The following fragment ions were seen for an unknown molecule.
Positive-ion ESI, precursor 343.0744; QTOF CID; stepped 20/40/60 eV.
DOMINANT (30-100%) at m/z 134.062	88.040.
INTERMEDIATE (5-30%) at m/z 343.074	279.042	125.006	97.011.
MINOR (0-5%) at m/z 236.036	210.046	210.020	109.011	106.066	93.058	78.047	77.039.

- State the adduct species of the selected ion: [M+H]+
- Deduce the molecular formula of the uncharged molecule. C12H14F4N2O3S
- Structure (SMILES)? O=C(NCCN=S(=O)(c1ccccc1)C(F)(F)F)OCCF
